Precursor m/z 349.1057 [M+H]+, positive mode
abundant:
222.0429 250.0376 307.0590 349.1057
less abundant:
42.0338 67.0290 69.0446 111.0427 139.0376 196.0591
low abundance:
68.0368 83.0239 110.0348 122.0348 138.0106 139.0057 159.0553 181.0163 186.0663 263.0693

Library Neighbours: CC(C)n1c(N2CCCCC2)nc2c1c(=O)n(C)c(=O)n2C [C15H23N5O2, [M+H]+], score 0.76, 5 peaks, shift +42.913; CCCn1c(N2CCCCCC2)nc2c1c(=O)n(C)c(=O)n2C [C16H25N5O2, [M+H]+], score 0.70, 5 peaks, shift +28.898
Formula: C16H17ClN4O3
Neutral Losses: C3H6 (propene) to 307.0590
Smiles: CC(C)n1c(Oc2ccccc2Cl)nc2c1c(=O)n(C)c(=O)n2C
Instrument: Orbitrap ID-X, MSn scans merged into one pseudo-MS2
Collision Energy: stepped or merged NCE 20/30/40/60
